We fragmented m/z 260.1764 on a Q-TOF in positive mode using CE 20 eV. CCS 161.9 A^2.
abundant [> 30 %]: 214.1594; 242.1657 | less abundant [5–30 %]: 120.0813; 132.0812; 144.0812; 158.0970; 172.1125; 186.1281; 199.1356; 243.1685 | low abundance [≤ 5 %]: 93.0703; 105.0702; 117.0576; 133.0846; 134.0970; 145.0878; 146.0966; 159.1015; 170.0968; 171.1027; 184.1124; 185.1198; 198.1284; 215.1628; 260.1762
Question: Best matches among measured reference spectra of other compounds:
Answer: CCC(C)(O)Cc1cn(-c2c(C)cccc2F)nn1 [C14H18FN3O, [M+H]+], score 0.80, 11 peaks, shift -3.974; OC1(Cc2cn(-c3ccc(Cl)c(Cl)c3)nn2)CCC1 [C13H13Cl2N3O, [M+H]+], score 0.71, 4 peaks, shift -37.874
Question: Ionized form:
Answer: [M+H]+
Question: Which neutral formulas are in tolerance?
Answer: C12H22FN3O2 (-1.9 ppm), C15H21N3O (+2.6 ppm), C14H26ClNO (-4.5 ppm), C10H21F4N3 (+7.6 ppm); 6 CHNOPSFCl formulas within 10 ppm
Question: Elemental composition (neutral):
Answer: C15H21N3O
Question: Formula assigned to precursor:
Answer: C15H22N3O+
Question: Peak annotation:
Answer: 242.1657 C15H20N3+
Question: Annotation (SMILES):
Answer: CCC(C)(O)Cc1cn(-c2c(C)cccc2C)nn1
